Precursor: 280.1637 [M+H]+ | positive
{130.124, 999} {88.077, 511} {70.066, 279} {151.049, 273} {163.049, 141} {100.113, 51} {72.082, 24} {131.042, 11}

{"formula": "C12H20F3N3O", "smiles": "CC(O)CN(Cc1nccn1CC(F)(F)F)C(C)C", "instrument": "Bruker timsTOF Pro 2", "collision_energy": "40 eV", "ccs": "158.1"}
